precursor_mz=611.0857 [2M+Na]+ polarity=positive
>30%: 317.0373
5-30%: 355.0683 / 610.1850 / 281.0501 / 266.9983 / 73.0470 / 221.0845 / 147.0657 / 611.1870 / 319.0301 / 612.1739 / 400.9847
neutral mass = 294.0474
formula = C13H11FN2O3S
smiles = CS(=O)(=O)c1ccc(NC(=O)c2ccccc2F)cn1
instrument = Bruker timsTOF Pro 2
collision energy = stepped 20/40/60 eV
ccs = 231.4
